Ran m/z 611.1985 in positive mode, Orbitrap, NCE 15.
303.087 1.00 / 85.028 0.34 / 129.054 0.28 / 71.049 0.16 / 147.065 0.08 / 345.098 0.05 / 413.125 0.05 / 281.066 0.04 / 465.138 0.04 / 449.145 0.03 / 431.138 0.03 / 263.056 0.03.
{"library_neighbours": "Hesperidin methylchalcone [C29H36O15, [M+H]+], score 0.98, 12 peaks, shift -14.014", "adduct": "[M+H]+", "candidate_formulas": "C23H36F5N2O7PS (+1.8 ppm), C28H34O15 (+2.4 ppm), C28H35ClN2O11 (-2.8 ppm), C18H39F4N4O8PS2 (+4.8 ppm); 442 CHNOPSFCl formulas within 5 ppm", "formula": "C28H34O15", "class": "Flavonoids / Flavonoid glycosides", "np_class": "Shikimates and Phenylpropanoids > Flavonoids > Flavanones", "name": "hesperidin", "smiles": "COc1ccc(C2CC(=O)c3c(O)cc(OC4OC(COC5OC(C)C(O)C(O)C5O)C(O)C(O)C4O)cc3O2)cc1O", "reported_from": "Citrus reticulata, Citrus deliciosa, Citrus unshiu, Citrus maxima, among others"}
